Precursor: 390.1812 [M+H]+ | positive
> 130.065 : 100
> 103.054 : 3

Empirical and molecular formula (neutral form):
C23H23N3O3
For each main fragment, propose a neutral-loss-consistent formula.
130.065 C9H8N+
What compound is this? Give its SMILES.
O=C1COCC(CC2CN(C(=O)Cn3ccc4ccccc43)c3ccccc32)N1
MS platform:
Orbitrap ID-X
Collision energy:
60% (normalized)
